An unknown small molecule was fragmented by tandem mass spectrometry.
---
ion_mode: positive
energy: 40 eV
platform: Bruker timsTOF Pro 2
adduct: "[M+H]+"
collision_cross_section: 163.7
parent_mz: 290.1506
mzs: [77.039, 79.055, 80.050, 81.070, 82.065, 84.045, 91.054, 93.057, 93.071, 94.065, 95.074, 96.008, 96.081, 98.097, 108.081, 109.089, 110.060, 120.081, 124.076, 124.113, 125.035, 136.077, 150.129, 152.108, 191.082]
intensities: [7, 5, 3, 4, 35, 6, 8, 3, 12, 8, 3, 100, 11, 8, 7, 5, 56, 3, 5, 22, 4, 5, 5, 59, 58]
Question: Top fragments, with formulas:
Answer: 191.082 C10H11N2O2+; 152.108 C9H14NO+; 110.060 C6H8NO+; 96.008 C4H2NO2+; 82.065 C5H8N+
Question: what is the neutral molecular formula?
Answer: C15H19N3O3
Question: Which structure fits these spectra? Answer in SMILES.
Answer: O=C(c1ccon1)N1CCC2C(CCC(=O)N2C2CC2)C1
